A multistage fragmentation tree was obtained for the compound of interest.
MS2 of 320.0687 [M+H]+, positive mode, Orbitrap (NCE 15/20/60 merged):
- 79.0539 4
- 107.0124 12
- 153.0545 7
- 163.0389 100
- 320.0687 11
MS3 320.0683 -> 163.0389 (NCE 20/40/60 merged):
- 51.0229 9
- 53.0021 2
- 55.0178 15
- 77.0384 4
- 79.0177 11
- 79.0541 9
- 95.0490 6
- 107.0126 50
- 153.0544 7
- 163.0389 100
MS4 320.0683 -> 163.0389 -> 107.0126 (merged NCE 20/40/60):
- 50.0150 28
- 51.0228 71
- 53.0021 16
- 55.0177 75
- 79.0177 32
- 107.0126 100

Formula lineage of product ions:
C16H15ClNO4+ -(C7H8ClNO)-> C9H7O3+ -(C3H4O)-> C6H3O2+
formula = C16H14ClNO4
smiles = COc1ccc(Cl)cc1NC(=O)c1ccc2c(c1)OCCO2
name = N-(5-chloro-2-methoxyphenyl)-2,3-dihydro-1,4-benzodioxine-6-carboxamide
